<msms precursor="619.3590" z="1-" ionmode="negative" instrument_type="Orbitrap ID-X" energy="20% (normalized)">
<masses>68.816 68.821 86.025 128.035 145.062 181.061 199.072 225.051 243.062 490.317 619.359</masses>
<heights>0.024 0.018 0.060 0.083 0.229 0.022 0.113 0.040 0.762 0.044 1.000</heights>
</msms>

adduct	[M-H]-
formula	C33H52N2O9
smiles	CC(CCC(=O)O)C1CCC2C3CCC4CC(OC(=O)C(CC(=O)O)NC(=O)CCC(N)C(=O)O)CCC4(C)C3CCC12C
name	GSTO-IN-2
